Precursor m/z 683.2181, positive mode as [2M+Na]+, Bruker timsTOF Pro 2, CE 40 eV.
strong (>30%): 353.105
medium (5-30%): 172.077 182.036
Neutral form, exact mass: 330.1150. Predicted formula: C16H18N4O2S. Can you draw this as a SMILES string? COCCn1cnnc1SC(C)c1ncc(-c2ccccc2)o1.
